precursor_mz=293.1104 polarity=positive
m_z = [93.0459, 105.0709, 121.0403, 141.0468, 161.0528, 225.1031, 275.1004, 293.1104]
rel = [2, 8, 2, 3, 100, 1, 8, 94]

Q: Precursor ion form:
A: [M+H]+
Q: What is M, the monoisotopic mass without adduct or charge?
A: 292.1023
Q: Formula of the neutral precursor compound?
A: C15H14F2N2O2
Q: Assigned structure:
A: Cc1ccc(CC(=O)Nc2ncccc2OC(F)F)cc1
Q: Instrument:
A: Bruker timsTOF Pro 2
Q: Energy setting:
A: 20 eV
Q: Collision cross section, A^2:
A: 159.9
